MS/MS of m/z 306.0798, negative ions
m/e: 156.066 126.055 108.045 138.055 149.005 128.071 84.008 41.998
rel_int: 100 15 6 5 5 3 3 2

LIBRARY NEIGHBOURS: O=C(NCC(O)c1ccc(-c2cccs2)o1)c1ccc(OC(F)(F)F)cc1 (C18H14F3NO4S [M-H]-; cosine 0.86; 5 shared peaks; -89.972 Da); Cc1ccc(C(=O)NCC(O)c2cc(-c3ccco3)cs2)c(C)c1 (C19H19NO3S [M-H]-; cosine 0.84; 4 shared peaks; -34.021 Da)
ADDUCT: [M-H]-
FORMULA: C15H17NO4S
PRECURSOR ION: C15H16NO4S-
DIAGNOSTIC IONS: 41.998 = cyanate
SMILES: O=C(NCC(O)c1ccc(-c2cccs2)o1)C1CCOC1
INSTRUMENT: Orbitrap ID-X
COLLISION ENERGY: 30% (normalized)
